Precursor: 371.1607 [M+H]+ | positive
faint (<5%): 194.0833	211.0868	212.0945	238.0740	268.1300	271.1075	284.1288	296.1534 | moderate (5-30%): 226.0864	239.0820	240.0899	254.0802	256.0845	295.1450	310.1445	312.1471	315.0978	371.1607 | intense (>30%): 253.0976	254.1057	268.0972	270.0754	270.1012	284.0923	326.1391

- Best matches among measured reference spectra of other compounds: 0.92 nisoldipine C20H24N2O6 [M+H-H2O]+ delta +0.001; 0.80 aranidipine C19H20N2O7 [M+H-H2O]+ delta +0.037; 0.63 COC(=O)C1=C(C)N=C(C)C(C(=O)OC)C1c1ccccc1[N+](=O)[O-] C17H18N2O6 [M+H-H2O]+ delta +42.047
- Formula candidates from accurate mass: C13H22N8O3S (-0.4 ppm), C20H22N2O5 (+1.5 ppm), C17H29ClF2O2S (-2.9 ppm), C14H24F2N2O7 (-4.7 ppm); 39 CHNOPSFCl formulas within 5 ppm
- Proposed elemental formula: C20H22N2O5
- What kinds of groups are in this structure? ester; methoxy; benzene ring; pyridine
- Suggested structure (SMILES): COC(=O)c1c(C)nc(C)c(C(=O)OCC(C)C)c1-c1ccccc1N=O
- Name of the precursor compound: Dehydronitrosonisoldipine
- MS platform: Orbitrap ID-X
- CE: NCE 30%
